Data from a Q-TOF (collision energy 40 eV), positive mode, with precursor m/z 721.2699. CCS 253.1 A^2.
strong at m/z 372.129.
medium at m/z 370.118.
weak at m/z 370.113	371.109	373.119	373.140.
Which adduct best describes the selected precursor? [2M+Na]+
Neutral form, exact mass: 349.1402
Best-fit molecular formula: C18H18F3N3O
